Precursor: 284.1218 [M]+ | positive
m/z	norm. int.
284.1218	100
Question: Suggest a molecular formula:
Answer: C16H18N3S+
Question: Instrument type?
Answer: Orbitrap ID-X
Question: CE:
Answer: NCE 20
